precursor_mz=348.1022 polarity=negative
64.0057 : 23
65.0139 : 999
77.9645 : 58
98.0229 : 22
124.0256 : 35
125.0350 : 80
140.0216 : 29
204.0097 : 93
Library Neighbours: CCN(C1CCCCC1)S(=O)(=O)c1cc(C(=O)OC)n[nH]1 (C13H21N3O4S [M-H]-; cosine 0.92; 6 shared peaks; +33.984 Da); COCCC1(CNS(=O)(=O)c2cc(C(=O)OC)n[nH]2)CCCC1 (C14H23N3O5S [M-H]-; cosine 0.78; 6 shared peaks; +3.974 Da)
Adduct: [M-H]-
Neutral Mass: 349.1096
Candidate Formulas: C16H19N3O4S (-0.4 ppm), C13H26ClF2NOS2 (-5.1 ppm), C16H20ClN5S (-9.5 ppm); 86 CHNOPSFCl formulas within 10 ppm
Formula: C16H19N3O4S
Smiles: COC(=O)c1cc(S(=O)(=O)N2CCCC(c3ccccc3)C2)[nH]n1
Instrument: Bruker timsTOF Pro 2
Collision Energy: 60 eV
Ccs: 194.1
